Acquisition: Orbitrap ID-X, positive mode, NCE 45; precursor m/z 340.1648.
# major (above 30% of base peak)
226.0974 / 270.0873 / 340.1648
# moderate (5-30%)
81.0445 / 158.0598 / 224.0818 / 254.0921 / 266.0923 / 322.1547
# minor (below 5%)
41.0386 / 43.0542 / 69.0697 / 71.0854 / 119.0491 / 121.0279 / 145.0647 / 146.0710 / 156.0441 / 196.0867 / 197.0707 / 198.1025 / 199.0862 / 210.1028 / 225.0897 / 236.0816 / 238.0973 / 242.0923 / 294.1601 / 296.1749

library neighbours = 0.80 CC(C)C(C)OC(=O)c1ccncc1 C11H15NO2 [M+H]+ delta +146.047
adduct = [M+H]+
candidate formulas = C11H25N5O5S (-0.3 ppm), C13H22N7O2P (+0.8 ppm), C19H21N3O3 (-2.3 ppm), C12H26N3O6P (+4.7 ppm), C14H24F3N3OS (-5.0 ppm); 24 CHNOPSFCl formulas within 5 ppm
formula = C19H21N3O3
fragments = 322.1547 C19H20N3O2+; 270.0873 C14H12N3O3+; 266.0923 C15H12N3O2+; 254.0921 C14H12N3O2+; 242.0923 C13H12N3O2+; 226.0974 C13H12N3O+; 224.0818 C13H10N3O+; 69.0697 C5H9+
neutral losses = H2O (water) to 322.1547
smiles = Cc1cc(-c2ccc(OCCC(C)C)cc2)nc2cc(C(=O)O)nn12
